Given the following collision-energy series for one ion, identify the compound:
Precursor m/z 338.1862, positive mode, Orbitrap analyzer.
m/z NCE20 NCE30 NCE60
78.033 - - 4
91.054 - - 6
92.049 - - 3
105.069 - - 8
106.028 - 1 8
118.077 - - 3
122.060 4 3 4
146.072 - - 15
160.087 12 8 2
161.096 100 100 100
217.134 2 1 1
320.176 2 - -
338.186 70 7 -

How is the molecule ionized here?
[M+H]+
What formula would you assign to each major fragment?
161.096 C11H13O+, 160.087 C9H10N3+
What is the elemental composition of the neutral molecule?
C20H23N3O2
Structure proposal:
CC1=NN(C(=O)c2ccc(C(C)(C)C)cc2)C(O)(c2cccnc2)C1
